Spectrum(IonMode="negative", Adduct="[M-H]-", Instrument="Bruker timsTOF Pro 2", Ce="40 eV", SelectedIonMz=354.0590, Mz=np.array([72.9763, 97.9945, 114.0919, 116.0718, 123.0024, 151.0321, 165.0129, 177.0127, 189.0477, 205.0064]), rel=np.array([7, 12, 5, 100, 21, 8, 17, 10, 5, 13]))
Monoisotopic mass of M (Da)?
355.0660
What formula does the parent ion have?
C14H16N3O4S2-
Assign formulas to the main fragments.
165.0129 C7H5N2OS-; 123.0024 C5H3N2S-; 116.0718 C5H10NO2-
Peak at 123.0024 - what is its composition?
C5H3N2S-
For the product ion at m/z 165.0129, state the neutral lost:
C7H11NO3S
Best-fit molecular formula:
C14H17N3O4S2
Rings/DBs:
8
Substructures:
carboxylic acid; amide; thioether; thiazole; pyrimidine
Resolved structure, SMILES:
O=c1cc(CSCC(=O)NC(C(=O)O)C(C)C)nc2sccn12
